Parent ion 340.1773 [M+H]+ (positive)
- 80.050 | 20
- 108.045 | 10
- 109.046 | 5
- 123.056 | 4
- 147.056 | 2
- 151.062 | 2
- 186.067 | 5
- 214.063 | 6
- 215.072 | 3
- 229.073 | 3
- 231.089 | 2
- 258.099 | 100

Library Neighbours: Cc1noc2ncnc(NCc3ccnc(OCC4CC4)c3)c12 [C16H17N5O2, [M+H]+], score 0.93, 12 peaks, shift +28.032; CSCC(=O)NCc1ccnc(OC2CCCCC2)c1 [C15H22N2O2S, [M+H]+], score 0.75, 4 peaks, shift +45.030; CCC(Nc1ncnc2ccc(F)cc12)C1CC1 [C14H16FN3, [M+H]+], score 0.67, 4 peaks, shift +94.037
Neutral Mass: 339.1695
Formula: C18H21N5O2
Rdbe: 11
Smiles: Cc1noc2ncnc(NCc3ccnc(OC4CCCCC4)c3)c12
Instrument: Bruker timsTOF Pro 2
Collision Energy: stepped 20/40/60 eV
Ccs: 185.0
